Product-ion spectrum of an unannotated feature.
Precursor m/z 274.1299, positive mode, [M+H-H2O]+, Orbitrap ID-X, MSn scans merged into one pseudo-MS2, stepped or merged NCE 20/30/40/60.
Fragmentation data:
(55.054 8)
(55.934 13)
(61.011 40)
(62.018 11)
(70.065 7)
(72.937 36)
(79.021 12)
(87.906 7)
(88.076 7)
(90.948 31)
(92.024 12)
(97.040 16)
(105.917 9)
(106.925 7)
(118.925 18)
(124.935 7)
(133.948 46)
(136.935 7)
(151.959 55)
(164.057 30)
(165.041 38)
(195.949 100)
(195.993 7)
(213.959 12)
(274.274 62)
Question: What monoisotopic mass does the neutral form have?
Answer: 291.1331
Question: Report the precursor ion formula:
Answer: C13H16N5O2+
Question: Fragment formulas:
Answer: 164.057 C6H6N5O+; 88.076 C4H10NO+; 55.054 C4H7+
Question: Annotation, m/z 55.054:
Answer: C4H7+
Question: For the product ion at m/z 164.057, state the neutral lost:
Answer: C7H10O
Question: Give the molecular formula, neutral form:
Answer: C13H17N5O3
Question: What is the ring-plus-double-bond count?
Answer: 8
Question: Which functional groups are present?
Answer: carboxylic acid; amide; pyrimidine
Question: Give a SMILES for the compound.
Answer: CCC(CC)(CNC(=O)c1nc2ncccn2n1)C(=O)O
